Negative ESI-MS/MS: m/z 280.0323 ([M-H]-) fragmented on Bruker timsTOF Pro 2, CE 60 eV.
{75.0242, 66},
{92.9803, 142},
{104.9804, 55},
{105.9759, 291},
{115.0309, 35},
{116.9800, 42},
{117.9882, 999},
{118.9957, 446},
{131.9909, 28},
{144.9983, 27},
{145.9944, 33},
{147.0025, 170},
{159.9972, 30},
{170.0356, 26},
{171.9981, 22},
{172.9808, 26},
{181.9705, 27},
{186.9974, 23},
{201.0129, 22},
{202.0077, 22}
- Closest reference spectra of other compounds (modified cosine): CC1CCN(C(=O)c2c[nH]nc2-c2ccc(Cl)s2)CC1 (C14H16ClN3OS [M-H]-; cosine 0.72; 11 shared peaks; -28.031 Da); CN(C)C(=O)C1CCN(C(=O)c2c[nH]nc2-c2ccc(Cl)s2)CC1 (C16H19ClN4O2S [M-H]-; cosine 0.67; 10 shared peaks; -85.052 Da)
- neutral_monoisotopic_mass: 281.0390
- Anyone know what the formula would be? C12H12ClN3OS
- PRECURSOR_FORMULA: C12H11ClN3OS-
- Assigned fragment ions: 147.0025 C7H3N2S-; 145.9944 C7H2N2S-
- Does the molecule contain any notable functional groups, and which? amide, thiophene, pyrazole, aryl chloride
- Structure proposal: CC1CC1NC(=O)c1c[nH]nc1-c1ccc(Cl)s1
- Compound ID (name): 3-(5-chlorothiophen-2-yl)-N-(2-methylcyclopropyl)-1H-pyrazole-4-carboxamide
